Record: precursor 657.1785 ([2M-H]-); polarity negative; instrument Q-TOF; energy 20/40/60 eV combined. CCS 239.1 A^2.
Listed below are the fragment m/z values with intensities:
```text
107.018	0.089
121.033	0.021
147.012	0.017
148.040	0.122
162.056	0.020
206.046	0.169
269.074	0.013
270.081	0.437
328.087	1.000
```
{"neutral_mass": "329.0933", "formula": "C14H19NO6S", "smiles": "Cc1cc(OCC(=O)O)ccc1NC(=O)CS(=O)(=O)C(C)C"}
